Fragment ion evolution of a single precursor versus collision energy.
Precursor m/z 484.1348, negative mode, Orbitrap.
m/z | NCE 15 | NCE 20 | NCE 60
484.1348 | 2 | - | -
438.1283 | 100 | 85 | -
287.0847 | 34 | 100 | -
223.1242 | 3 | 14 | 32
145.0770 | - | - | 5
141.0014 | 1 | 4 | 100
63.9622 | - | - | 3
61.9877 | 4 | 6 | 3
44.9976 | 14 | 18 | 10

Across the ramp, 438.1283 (C23H21FN3O3S-) is the base peak at the low end and 141.0014 (C6H5O2S-) at the high end.
adduct	[M+HCOO]-
formula	C23H22FN3O3S
smiles	O=C(NCc1ccc(F)cc1)Nc1ccc2c(c1)N(S(=O)(=O)c1ccccc1)CCC2
